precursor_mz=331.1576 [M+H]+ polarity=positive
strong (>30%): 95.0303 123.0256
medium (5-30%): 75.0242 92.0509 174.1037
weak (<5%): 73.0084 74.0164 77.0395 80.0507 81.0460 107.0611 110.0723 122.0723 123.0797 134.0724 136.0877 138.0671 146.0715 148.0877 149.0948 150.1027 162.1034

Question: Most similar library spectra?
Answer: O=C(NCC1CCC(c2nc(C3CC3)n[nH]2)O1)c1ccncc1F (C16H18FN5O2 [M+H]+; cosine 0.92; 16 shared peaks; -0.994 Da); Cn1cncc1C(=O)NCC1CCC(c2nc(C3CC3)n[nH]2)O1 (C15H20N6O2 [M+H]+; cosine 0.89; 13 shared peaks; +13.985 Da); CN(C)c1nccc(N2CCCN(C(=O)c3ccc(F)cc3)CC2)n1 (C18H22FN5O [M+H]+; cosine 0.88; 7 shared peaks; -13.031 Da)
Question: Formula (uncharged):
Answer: C17H19FN4O2
Question: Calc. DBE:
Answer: 10
Question: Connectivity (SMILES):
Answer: c1(F)ccccc1C(=O)NCC1CCC(c2nc(C3CC3)n[nH]2)O1
Question: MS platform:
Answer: Bruker timsTOF Pro 2
Question: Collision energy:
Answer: 60 eV
Question: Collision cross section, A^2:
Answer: 175.9
